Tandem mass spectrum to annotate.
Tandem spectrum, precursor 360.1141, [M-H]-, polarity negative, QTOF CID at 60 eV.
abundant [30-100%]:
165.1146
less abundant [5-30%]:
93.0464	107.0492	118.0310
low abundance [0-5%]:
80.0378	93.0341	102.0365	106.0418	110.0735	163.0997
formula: C16H19N5O3S
smiles: CN1CCN(S(=O)(=O)Cc2noc3ccccc23)CC1c1ncc[nH]1
name: 3-({[3-(1H-imidazol-2-yl)-4-methylpiperazin-1-yl]sulfonyl}methyl)-1,2-benzoxazole
